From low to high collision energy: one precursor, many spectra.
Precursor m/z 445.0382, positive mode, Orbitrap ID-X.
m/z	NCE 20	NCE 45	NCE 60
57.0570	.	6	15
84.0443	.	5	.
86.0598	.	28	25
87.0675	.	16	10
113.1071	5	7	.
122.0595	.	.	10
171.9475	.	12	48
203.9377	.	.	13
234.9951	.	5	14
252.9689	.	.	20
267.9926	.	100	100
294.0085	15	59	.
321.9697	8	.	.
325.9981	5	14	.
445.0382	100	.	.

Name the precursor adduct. [M+H]+. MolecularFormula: C18H18Cl2N2O5S. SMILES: COc1ccc(NC(=O)c2cc(S(=O)(=O)N3CCOCC3)c(Cl)cc2Cl)cc1.
